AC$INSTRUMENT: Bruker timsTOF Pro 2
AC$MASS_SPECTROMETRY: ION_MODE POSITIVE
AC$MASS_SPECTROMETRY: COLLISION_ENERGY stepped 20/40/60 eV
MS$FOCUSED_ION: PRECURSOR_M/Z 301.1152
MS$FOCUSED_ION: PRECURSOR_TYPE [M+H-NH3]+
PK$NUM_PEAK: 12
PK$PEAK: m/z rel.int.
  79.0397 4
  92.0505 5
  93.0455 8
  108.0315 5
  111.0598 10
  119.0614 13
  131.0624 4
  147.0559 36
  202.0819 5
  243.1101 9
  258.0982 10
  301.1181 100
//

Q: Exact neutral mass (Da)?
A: 317.1351
Q: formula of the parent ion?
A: C14H16F3N2O2+
Q: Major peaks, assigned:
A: 258.0982 C12H13F3N2O+; 243.1101 C12H14F3N2+; 147.0559 C8H7N2O+; 111.0598 C7H8F+; 108.0315 C5H4N2O+
Q: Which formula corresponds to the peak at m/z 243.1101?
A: C12H14F3N2+
Q: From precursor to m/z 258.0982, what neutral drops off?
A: C2H3O
Q: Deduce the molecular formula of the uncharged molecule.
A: C14H18F3N3O2
Q: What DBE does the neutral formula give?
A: 6
Q: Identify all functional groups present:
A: amide, methoxy, aniline nitrogen, pyridine, trifluoromethyl
Q: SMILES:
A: NC(=O)c1cc(NC2CCC(C(F)(F)F)CC2)cnc1OC
Q: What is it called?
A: 2-methoxy-5-{[4-(trifluoromethyl)cyclohexyl]amino}pyridine-3-carboxamide
